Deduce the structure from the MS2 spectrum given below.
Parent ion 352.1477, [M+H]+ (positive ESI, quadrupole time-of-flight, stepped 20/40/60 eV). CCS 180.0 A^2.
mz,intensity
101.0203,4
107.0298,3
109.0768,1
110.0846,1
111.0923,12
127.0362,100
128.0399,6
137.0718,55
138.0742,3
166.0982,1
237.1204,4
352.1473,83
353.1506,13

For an [M+H]+ ion, the uncharged species has mass 352.1477 - 1.0073 = 351.1404 Da.
Taking C17H19F2N3O3 from the 64 candidates at 10 ppm (+2.8 ppm error, RDBE 9).
My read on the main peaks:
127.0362 C7H5F2+, loss of C10H15N3O3
111.0923 C6H11N2+, loss of C11H9F2NO3
Substructure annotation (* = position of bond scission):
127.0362 *Cc1ccc(F)c(F)c1
111.0923 *c1c(C)nn(C)c1C
Everything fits Cc1nn(C)c(C)c1C(=O)N(CCC(=O)O)Cc1ccc(F)c(F)c1, a C17H19F2N3O3 molecule.
